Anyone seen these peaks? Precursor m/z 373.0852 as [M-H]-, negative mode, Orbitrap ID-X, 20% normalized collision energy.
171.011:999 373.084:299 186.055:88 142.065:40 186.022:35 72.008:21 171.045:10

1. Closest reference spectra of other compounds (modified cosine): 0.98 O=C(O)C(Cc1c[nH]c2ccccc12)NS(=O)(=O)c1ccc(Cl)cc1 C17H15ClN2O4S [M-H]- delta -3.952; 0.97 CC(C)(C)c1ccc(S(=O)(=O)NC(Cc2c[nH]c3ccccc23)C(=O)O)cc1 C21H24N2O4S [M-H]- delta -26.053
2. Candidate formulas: C19H19O6P (+1.5 ppm), C18H15FN2O6 (+2.8 ppm), C18H18N2O5S (-3.1 ppm); 75 CHNOPSFCl formulas within 5 ppm
3. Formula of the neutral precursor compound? C18H18N2O5S
4. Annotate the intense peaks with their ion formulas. 186.055 C11H8NO2-, 171.011 C7H7O3S-, 142.065 C10H8N-
5. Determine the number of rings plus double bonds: 11
6. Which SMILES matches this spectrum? COc1ccc(S(=O)(=O)NC(Cc2c[nH]c3ccccc23)C(=O)O)cc1
7. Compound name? N-[(4-methoxyphenyl)sulfonyl]tryptophan
